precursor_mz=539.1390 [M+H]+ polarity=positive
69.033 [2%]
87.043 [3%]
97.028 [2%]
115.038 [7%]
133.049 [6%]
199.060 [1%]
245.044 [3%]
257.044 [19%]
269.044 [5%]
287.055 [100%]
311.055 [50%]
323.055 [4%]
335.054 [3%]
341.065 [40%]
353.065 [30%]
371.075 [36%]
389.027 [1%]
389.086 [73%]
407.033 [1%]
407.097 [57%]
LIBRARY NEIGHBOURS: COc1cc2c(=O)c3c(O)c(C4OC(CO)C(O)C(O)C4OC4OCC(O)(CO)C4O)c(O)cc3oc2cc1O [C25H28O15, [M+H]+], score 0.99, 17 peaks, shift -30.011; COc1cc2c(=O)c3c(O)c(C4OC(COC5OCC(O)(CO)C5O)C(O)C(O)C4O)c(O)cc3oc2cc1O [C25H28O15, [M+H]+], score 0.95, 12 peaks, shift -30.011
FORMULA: C24H26O14
FRAGMENTS: 407.097 C19H19O10+; 389.086 C19H17O9+; 371.075 C19H15O8+; 353.065 C19H13O7+; 341.065 C18H13O7+; 311.055 C17H11O6+; 287.055 C15H11O6+; 257.044 C14H9O5+
NEUTRAL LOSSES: C5H8O4 (an anhydropentose) to 407.097
NP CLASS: Shikimates and Phenylpropanoids; Xanthones; Plant xanthones
SMILES: O=c1c2cc(O)ccc2oc2cc(O)c(C3OC(CO)C(O)C(O)C3OC3OCC(O)(CO)C3O)c(O)c12
NAME: Sibiricaxanthone B
MAIN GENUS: Polygala
INSTRUMENT: Orbitrap ID-X
COLLISION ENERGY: NCE 20
